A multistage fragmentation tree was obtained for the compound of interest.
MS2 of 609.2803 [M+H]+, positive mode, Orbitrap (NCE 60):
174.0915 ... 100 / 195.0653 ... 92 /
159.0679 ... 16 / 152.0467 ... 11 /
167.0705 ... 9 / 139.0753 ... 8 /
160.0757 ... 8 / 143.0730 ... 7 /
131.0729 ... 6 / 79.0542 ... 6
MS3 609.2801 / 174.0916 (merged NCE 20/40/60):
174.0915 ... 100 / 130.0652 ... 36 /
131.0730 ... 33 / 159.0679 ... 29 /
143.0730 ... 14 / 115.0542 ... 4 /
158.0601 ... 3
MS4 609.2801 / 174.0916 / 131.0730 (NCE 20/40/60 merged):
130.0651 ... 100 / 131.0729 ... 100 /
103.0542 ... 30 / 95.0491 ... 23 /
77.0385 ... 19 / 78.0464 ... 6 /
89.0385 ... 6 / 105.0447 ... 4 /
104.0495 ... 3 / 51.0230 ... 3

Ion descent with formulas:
C33H41N2O9+, minus C22H29NO8 gives C11H12NO+, minus C2H3O gives C9H9N+
State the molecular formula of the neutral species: C33H40N2O9. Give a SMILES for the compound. COC(=O)C1C2CC3c4[nH]c5cc(OC)ccc5c4CCN3CC2CC(OC(=O)c2cc(OC)c(OC)c(OC)c2)C1OC. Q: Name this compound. reserpine.
